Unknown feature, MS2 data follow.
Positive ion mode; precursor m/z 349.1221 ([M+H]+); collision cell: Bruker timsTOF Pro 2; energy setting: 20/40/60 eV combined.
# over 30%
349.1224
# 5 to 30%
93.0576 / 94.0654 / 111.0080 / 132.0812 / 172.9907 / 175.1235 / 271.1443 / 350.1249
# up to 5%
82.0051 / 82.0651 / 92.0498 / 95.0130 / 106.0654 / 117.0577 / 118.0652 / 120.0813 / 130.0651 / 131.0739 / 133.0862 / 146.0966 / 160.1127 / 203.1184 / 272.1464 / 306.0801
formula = C17H20N2O4S
smiles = CS(=O)(=O)c1ccc(C(=O)N2CCC(Cc3cccnc3)CC2)o1
